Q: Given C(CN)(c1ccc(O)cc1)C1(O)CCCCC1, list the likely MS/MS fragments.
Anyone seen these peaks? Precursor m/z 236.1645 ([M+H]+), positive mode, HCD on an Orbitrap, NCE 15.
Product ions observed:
[107.049,13%] C7H7O+; [133.065,18%] C9H9O+; [145.065,4%] C10H9O+; [159.081,4%] C11H11O+; [173.096,2%] C12H13O+; [189.128,4%] C13H17O+; [201.128,100%] C14H17O+; [218.154,44%] C14H20NO+; [236.165,6%] C14H22NO2+
